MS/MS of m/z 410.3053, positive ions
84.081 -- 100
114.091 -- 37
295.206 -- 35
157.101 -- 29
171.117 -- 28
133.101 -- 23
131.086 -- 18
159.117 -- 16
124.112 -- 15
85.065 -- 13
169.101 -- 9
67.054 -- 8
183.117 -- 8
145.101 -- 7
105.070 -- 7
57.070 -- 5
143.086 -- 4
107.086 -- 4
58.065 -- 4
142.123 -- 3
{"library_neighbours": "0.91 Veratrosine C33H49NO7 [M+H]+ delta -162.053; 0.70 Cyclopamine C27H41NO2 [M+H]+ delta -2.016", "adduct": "[M+H]+", "candidate_formulas": "C27H39NO2 (-0.1 ppm), C22H39F4NO (+3.0 ppm), C20H44FN3S2 (+4.8 ppm); 14 CHNOPSFCl formulas within 5 ppm", "formula": "C27H39NO2", "fragments": "295.206 C21H27O+; 114.091 C6H12NO+; 84.081 C5H10N+", "diagnostic_ions": "84.081 = tetrahydropyridinium (piperidine type)", "smiles": "Cc1c(C(C)C2NCC(C)CC2O)ccc2c1CC1C2CC=C2CC(O)CCC21C", "name": "Veratramine", "main_family": "Melanthiaceae", "instrument": "Orbitrap ID-X", "collision_energy": "NCE 60%"}
